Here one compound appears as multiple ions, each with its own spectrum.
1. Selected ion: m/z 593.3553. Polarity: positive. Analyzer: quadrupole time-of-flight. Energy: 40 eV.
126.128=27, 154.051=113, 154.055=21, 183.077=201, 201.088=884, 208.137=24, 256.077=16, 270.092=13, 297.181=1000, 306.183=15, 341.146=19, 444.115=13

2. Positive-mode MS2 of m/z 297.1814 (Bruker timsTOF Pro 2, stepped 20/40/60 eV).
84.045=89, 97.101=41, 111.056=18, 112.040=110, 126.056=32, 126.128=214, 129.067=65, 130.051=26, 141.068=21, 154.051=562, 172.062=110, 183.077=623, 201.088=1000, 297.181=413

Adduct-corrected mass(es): 296.1740 from 593.3553 as [2M+H]+; 296.1741 from 297.1814 as [M+H]+.
FORMULA	C15H24N2O4
FRAGMENTS	from the [2M+H]+ precursor, 154.051 C7H8NO3+
NAME	3-[(1-cycloheptyl-5-oxopyrrolidin-3-yl)formamido]propanoic acid
SMILES	O=C(O)CCNC(=O)C1CC(=O)N(C2CCCCCC2)C1
